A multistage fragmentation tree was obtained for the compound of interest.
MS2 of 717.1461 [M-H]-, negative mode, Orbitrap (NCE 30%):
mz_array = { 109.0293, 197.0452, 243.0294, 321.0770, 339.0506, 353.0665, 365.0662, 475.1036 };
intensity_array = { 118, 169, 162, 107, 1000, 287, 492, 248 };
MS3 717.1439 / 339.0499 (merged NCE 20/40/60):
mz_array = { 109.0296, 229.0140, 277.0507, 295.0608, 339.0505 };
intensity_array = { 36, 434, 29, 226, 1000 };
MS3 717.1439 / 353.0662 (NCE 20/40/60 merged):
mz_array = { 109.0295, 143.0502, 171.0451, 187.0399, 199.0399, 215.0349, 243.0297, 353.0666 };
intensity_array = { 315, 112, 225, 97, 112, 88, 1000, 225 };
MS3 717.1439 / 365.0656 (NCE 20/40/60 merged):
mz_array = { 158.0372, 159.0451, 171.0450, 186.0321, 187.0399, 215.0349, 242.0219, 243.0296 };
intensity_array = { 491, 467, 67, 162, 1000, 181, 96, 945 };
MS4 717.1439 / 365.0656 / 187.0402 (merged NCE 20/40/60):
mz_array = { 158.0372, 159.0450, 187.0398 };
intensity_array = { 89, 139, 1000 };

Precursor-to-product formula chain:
C36H29O16-, minus C18H18O9 gives C18H11O7-
C36H29O16-, minus C17H16O9 gives C19H13O7-
C36H29O16-, minus C16H16O9 gives C20H13O7-, minus C9H6O4 gives C11H7O3-
{"formula": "C36H30O16", "smiles": "O=C(OC(Cc1ccc(O)c(O)c1)C(=O)O)C1=Cc2cc(O)c(O)cc2C(c2ccc(O)c(O)c2)C1C(=O)OC(Cc1ccc(O)c(O)c1)C(=O)O", "name": "Rabdosiin"}
